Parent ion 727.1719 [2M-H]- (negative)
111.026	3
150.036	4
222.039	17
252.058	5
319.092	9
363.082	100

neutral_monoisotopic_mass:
364.0893
Provide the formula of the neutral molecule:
C17H17FN2O4S
State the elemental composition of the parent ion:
C34H33F2N4O8S2-
Annotated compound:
1-{2-[(4-fluorophenoxy)methyl]-4-methyl-1,3-thiazole-5-carbonyl}pyrrolidine-3-carboxylic acid
Best-matching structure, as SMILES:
Cc1nc(COc2ccc(F)cc2)sc1C(=O)N1CCC(C(=O)O)C1
Instrument:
Bruker timsTOF Pro 2
Energy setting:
40 eV
CCS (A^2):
255.3
